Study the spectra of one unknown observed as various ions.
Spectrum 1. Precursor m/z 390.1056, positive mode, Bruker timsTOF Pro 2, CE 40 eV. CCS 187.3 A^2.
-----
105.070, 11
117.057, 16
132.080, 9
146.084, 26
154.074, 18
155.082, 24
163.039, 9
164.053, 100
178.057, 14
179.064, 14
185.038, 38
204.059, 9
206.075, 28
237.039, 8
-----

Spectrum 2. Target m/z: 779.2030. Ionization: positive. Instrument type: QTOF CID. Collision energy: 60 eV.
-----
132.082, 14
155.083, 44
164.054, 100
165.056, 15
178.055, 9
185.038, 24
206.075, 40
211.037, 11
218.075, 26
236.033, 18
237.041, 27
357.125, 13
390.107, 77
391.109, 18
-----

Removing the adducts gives 389.0983 from 390.1056 as [M+H]+; 389.0979 from 779.2030 as [2M+H]+.
Question: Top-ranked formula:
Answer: C17H19N5O2S2
Question: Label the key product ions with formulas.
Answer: from the [M+H]+ precursor, 206.075 C10H12N3S+, 204.059 C10H10N3S+, 155.082 C7H11N2O2+, 105.070 C8H9+
Question: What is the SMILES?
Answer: Cc1cccc(Nc2nnc(SCc3cc(=O)n(C)c(=O)n3C)s2)c1C
